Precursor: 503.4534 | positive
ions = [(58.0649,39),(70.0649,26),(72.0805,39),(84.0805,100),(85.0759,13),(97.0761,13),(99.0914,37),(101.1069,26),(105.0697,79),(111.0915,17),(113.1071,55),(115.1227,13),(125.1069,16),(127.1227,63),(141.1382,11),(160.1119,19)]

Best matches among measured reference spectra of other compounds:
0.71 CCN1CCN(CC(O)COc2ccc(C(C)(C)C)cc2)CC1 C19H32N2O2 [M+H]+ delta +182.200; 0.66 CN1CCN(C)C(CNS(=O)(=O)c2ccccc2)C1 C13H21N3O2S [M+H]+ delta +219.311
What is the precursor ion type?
[M+H]+
Write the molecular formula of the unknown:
C28H54N8
Peak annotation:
105.0697 C8H9+
Rings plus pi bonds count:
6
Name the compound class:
Benzenoids > Benzene and substituted derivatives > Phenylmethylamines
Top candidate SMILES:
c1cc(CN2CCCNCCNCCCNCC2)ccc1CN1CCCNCCNCCCNCC1
What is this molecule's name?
Plerixafor
Instrument:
Orbitrap ID-X
Energy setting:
NCE 60%
